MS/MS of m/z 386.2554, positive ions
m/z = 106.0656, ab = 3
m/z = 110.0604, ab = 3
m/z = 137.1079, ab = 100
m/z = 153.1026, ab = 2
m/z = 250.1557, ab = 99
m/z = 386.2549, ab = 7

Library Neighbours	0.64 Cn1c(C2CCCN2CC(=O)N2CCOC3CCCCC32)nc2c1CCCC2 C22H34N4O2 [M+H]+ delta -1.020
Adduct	[M+H]+
Formula	C21H31N5O2
Fragments	250.1557 C13H20N3O2+, 137.1079 C8H13N2+, 110.0604 C6H8NO+
Smiles	Cc1ccc(CN(C)C(=O)NCC2CCN(Cc3nc(C)c(C)o3)CC2)nc1
Instrument	Bruker timsTOF Pro 2
Collision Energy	20 eV
Ccs	198.5
